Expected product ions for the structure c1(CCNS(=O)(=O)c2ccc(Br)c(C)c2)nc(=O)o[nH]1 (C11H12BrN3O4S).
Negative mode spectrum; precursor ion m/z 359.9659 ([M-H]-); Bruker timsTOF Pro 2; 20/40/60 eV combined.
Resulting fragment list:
Large [>30%] | 232.928 / 359.965
Medium [5-30%] | 78.919 / 168.966 / 247.938
Small [<5%] | 184.963
CCS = 240.9
